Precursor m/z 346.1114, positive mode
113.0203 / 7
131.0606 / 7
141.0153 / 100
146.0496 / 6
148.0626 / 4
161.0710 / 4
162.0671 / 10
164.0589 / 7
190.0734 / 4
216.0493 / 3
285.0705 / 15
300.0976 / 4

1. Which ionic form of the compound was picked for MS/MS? [M+H]+
2. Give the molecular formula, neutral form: C16H13F2N5O2
3. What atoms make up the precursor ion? C16H14F2N5O2+
4. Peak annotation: 141.0153 C7H3F2O+; 113.0203 C6H3F2+
5. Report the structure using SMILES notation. n1nnc(C)n1-c1cc(NC(=O)c2c(F)cccc2F)ccc1OC
6. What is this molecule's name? 2,6-difluoro-N-[4-methoxy-3-(5-methyl-1H-1,2,3,4-tetrazol-1-yl)phenyl]benzamide
7. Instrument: Bruker timsTOF Pro 2
8. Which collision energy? 40 eV
9. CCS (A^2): 259.3
